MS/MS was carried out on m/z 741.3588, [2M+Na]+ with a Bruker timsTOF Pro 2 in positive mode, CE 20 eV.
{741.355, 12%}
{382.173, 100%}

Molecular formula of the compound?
C19H25N3O4
What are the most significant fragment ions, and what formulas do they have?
382.173 C19H25N3NaO4+
Unsaturation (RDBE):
9
